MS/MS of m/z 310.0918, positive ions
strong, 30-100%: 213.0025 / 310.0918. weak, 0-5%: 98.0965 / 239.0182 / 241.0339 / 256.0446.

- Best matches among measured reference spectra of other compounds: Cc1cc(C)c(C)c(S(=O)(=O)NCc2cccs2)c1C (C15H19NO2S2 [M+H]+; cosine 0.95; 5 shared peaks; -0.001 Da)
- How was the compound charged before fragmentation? [M+H]+
- Determine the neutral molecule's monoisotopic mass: 309.0841
- Which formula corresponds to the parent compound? C14H20BrN3
- Major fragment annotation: 241.0339 C10H14BrN2+; 213.0025 C8H10BrN2+; 98.0965 C6H12N+
- Detected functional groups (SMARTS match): tertiary amine, pyridine, piperazine, aryl bromide
- Resolved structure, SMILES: Cc1nc(N2CCN(CC3CC3)CC2)ccc1Br
- Instrument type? Orbitrap ID-X
- Collision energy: NCE 20%
